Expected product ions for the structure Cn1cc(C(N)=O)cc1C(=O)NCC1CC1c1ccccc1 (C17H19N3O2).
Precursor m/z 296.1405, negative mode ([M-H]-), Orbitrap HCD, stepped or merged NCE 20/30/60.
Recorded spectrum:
mz,intensity
41.9981,286
117.0454,767
123.0559,999
296.1388,405
